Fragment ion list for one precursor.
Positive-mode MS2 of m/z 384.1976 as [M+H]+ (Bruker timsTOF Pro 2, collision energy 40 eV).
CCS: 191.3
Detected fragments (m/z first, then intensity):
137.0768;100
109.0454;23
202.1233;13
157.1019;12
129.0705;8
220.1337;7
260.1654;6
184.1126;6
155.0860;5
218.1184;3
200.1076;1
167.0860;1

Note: [M+H]+ assumed; M = 384.1976 - 1.0073 = 383.1903 Da.
formula_candidates=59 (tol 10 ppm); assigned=C23H26FNO3; error=+1.7 ppm; rdbe=11
Working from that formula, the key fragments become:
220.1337 C13H18NO2+, loss of C10H9FO
184.1126 C13H14N+, loss of C10H13FO3
155.0860 C12H11+, loss of C11H16FNO3
137.0768 C9H10F+, loss of C14H17NO3
109.0454 C7H6F+, loss of C16H21NO3; fluorobenzyl
Identified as CC(C)(C(=O)N1CCC(Cc2ccccc2C(=O)O)CC1)c1ccc(F)cc1 (molecular formula C23H26FNO3).
